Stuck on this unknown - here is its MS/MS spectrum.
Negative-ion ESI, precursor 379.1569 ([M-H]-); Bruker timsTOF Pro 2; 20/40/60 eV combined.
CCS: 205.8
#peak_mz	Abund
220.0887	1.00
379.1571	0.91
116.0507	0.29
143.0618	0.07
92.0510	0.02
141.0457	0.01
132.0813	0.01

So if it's [M-H]-, the molecule itself is 379.1569 + 1.0073 = 380.1642 Da.
A 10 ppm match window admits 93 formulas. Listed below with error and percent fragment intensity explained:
C24H20N4O +1.2 ppm, 100%
C21H21FN4O2 -1.8 ppm, 100%
C14H18F2N10O +2.3 ppm, 100%
C22H25N2O2P -3.1 ppm, 100%
Rather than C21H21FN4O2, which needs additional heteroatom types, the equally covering C24H20N4O is selected (+1.2 ppm, RDBE 17).
Given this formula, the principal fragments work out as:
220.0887 C14H10N3-, loss of C10H9NO
143.0618 C9H7N2-, loss of C15H12N2O
116.0507 C8H6N-, loss of C16H13N3O
Fragments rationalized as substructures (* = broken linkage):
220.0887 *c1cn(-c2ccccc2)nc1-c1cccnc1
143.0618 *c1cn(-c2ccccc2)nc1*
Record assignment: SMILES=O=C(Nc1ccc2c(c1)CCC2)c1cn(-c2ccccc2)nc1-c1cccnc1; formula=C24H20N4O
